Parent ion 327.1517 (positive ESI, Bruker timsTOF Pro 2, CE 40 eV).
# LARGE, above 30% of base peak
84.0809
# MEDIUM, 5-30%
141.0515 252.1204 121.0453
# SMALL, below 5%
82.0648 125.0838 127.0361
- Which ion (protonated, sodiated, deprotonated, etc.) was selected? [M+H]+
- Neutral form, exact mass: 326.1442
- Which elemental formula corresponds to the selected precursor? C16H21F2N2O3+
- Dominant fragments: 252.1204 C14H16F2NO+, 141.0515 C8H7F2+, 121.0453 C8H6F+, 84.0809 C5H10N+
- Fragment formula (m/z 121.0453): C8H6F+
- In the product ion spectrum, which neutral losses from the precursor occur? C2H5NO2 (glycine) to 252.1204
- What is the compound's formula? C16H20F2N2O3
- Sum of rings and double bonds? 7
- functional_groups: carboxylic acid; amide; secondary amine; benzene ring; pyrrolidine; aryl fluoride
- Structure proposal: CC1(NCC(=O)O)CCN(C(=O)CCc2cc(F)ccc2F)C1
